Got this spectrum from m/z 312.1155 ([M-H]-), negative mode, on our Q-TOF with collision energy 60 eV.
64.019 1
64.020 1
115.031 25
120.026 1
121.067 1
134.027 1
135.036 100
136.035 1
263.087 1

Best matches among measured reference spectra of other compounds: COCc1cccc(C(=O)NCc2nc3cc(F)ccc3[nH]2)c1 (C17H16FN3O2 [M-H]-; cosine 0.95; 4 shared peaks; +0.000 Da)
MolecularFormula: C17H16FN3O2
Tentative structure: C(=O)(NCc1nc2cc(F)ccc2[nH]1)c1ccc(COC)cc1
